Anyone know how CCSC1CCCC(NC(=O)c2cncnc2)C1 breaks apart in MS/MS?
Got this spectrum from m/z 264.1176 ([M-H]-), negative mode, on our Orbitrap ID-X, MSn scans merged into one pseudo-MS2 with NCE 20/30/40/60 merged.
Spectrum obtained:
41.998 24
61.011 318
79.030 978
202.098 108
264.117 999
